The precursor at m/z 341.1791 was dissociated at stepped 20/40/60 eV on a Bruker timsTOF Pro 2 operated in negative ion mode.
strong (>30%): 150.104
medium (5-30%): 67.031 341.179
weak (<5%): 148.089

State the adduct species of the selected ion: [M-H]-. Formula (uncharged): C19H23FN4O. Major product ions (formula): 150.104 C8H12N3-. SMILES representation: O=C(NCC1(c2cccc(F)c2)CC1)N1CCCCC1c1cc[nH]n1. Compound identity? N-{[1-(3-fluorophenyl)cyclopropyl]methyl}-2-(1H-pyrazol-3-yl)piperidine-1-carboxamide.
